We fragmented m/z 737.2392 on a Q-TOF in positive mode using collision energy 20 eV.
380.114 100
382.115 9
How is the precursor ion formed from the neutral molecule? [2M+Na]+. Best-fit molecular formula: C16H23NO6S. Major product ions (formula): 380.114 C16H23NNaO6S+.
